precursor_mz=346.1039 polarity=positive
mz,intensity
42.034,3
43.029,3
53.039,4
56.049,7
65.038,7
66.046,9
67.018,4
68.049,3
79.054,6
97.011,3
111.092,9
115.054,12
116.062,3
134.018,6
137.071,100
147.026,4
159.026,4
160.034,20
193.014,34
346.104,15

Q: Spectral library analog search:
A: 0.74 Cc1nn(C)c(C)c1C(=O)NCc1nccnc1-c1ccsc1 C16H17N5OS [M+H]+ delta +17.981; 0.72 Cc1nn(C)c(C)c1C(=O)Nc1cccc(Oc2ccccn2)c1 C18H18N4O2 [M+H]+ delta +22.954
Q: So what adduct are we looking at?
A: [M+H]+
Q: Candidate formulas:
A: C17H19N3OS2 (-1.0 ppm), C13H16FN3O7 (-1.8 ppm), C14H20NO7P (-3.2 ppm), C10H16N7O5P (+4.6 ppm), C15H10F3N7 (+4.8 ppm); 37 CHNOPSFCl formulas within 5 ppm
Q: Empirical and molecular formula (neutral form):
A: C17H19N3OS2
Q: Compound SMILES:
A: Cc1nn(C)c(C)c1C(=O)NCCc1ccc(-c2cccs2)s1
Q: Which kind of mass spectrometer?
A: Orbitrap ID-X, MSn scans merged into one pseudo-MS2
Q: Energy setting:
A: stepped or merged NCE 20/30/40/60
